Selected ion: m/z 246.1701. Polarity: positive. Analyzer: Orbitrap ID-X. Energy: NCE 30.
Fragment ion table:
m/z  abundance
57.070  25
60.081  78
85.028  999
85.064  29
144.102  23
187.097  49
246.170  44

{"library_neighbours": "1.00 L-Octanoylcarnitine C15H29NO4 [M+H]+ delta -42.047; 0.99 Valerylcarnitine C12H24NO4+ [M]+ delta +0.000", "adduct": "[M]+", "formula": "C12H24NO4+", "fragments": "187.097 C9H15O4+; 85.028 C4H5O2+; 60.081 C3H10N+", "class": "Organic nitrogen compounds > Organonitrogen compounds > Quaternary ammonium salts", "np_class": "Fatty acids / Fatty esters / Fatty acyl carnitines", "smiles": "C[N+](C)(C)CC(CC(=O)O)OC(=O)CC(C)C", "name": "isovaleryl-l-carnitine"}
